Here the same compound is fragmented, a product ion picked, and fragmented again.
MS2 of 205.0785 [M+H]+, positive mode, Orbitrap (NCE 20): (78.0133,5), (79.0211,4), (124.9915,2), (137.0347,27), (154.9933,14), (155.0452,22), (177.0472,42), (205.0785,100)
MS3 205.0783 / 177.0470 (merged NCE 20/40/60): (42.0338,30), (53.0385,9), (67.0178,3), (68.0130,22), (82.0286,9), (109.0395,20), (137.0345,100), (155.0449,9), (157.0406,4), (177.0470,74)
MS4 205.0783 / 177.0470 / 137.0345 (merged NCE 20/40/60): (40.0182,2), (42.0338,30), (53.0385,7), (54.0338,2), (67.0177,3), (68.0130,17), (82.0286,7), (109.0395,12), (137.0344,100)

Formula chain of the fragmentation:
C8H11F2N2O2+, minus C2H4 gives C6H7F2N2O2+, minus F2H2 gives C6H5N2O2+
Question: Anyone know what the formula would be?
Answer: C8H10F2N2O2
Question: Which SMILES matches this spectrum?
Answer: CCn1nc(C)c(C(=O)O)c1C(F)F
